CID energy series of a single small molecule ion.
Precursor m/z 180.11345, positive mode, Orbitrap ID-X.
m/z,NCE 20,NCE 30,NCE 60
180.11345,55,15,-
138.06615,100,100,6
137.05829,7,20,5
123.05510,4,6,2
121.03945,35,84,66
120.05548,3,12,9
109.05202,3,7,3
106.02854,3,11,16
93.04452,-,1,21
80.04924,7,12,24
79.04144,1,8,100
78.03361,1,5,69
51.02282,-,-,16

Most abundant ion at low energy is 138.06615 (C6H8N3O+); at high energy it is 79.04144 (C5H5N+).
ADDUCT	[M+H]+
FORMULA	C9H13N3O
CLASS	Pyridinecarboxylic acids and derivatives
SMILES	O=C(NNC(C)C)c1ccncc1
NAME	iproniazid
